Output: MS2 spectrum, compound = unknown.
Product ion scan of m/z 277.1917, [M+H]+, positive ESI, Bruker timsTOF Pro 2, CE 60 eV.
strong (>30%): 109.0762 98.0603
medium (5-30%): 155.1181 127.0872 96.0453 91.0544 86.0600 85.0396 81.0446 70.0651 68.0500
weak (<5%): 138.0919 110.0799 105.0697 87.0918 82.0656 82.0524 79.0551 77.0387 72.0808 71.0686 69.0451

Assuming [M+H]+, subtracting the adduct gives 277.1917 - 1.0073 = 276.1844 Da for the neutral.
Against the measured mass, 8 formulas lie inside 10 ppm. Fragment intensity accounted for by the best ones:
C9H24N8S -0.1 ppm, 76%
C13H25FN2O3 -1.8 ppm, 48%
C16H24N2O2 +2.3 ppm, 98%
C9H21FN8O +7.9 ppm, 93%
Preferred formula C16H24N2O2 -- +2.3 ppm, RDBE 6, strongest fragment support.
Fragments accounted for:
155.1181 C8H15N2O+, loss of C8H10O
127.0872 C6H11N2O+, loss of C10H14O
109.0762 C6H9N2+, loss of C10H16O2
98.0603 C5H8NO+, loss of C11H17NO
86.0600 C4H8NO+, loss of C12H17NO
85.0396 C3H5N2O+, loss of C13H20O
81.0446 C4H5N2+, loss of C12H20O2
70.0651 C4H8N+, loss of C12H17NO2; pyrrolinium (proline/pyrrolidine immonium)
68.0500 C4H6N+, loss of C12H19NO2
Hence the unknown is Cc1ccc(OCCCC(=O)N2CCC(N)C2)cc1C, corresponding to C16H24N2O2.
